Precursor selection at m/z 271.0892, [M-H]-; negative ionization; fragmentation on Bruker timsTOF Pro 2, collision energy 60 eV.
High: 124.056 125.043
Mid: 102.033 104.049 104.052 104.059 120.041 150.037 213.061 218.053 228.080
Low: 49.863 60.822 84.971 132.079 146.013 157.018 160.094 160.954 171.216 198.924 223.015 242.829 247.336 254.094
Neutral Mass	272.0961
Formula	C15H13FN2O2
Groups	amide; benzene ring; aryl fluoride
Smiles	Cc1ccc(NC(=O)c2cccc(C(N)=O)c2)cc1F
